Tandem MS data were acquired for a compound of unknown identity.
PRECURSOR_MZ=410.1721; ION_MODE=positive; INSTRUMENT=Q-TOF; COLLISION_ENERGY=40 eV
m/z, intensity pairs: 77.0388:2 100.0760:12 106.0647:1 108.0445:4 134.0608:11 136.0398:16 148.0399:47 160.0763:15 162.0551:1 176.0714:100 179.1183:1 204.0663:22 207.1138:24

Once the [M+H]+ adduct is accounted for, M = 410.1721 - 1.0073 = 409.1648 Da.
10 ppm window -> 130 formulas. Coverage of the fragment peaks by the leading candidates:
C19H24FN3O6 -0.2 ppm, 99%
C15H23N9O3S +0.9 ppm, 99%
C12H24FN9O4S -1.9 ppm, 91%
C13H25FN7O5P +2.3 ppm, 91%
C22H23N3O5 +2.6 ppm, 99%
Result: C22H23N3O5 (+2.6 ppm, RDBE 13). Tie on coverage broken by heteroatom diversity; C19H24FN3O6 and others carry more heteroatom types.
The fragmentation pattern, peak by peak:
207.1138 C11H15N2O2+, loss of C11H9NO3
204.0663 C11H10NO3+, loss of C11H14N2O2
176.0714 C10H10NO2+, loss of C12H14N2O3
148.0399 C8H6NO2+, loss of C14H18N2O3
136.0398 C7H6NO2+, loss of C15H18N2O3
For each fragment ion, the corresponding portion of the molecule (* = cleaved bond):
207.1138 *N1CC(C(=O)N(C)C)Oc2ccccc21
204.0663 *C(=O)CCCn1c(=O)oc2ccccc21
176.0714 *CCCn1c(=O)oc2ccccc21
148.0399 *Cn1c(=O)oc2ccccc21
The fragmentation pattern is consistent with CN(C)C(=O)C1CN(C(=O)CCCn2c(=O)oc3ccccc32)c2ccccc2O1, formula C22H23N3O5.
